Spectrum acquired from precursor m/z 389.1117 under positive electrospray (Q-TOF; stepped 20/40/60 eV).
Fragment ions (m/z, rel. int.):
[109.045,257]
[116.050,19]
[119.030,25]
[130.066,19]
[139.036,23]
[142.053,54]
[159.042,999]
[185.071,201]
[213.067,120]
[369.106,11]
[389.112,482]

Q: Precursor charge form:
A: [M+H]+
Q: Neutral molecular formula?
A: C20H15F3N2O3
Q: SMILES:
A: Cc1cc(=O)c(C(=O)OCc2ccccc2C(F)(F)F)nn1-c1ccccc1
